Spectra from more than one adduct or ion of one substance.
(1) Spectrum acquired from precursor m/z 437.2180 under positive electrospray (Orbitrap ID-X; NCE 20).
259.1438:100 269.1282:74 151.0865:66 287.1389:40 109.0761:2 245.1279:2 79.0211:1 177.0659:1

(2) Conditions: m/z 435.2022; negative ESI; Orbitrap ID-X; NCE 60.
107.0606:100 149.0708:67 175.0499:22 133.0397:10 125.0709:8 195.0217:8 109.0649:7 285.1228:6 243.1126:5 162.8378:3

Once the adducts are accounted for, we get 436.2107 from 437.2180 as [M+H]+; 436.2095 from 435.2022 as [M-H]-.
{"formula": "C24H28N4O4", "fragments": "from the [M+H]+ precursor, 287.1389 C16H19N2O3+; 269.1282 C16H17N2O2+; 259.1438 C15H19N2O2+; 151.0865 C8H11N2O+", "smiles": "CC(=O)Nc1cccc(NC(=O)C2CCC(C(=O)Nc3cccc(NC(C)=O)c3)CC2)c1", "name": "N,N'-bis[3-(acetylamino)phenyl]cyclohexane-1,4-dicarboxamide"}
